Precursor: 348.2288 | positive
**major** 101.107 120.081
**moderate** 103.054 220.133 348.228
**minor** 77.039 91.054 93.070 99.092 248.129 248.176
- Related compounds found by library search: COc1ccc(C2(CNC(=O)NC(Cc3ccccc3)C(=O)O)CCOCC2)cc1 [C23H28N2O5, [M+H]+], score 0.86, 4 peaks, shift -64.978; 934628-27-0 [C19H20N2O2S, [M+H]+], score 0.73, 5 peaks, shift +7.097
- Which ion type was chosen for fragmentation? [M+H]+
- what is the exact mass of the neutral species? 347.2209
- Elemental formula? C19H29N3O3
- What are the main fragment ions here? 220.133 C13H18NO2+; 120.081 C8H10N+; 101.107 C5H13N2+
- In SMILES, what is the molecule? N1(C(=O)C(Cc2ccccc2)NC(=O)C(O)C(C)C)CCN(C)CC1
- Instrument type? Bruker timsTOF Pro 2
- Energy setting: 20/40/60 eV combined
- CCS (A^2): 185.1
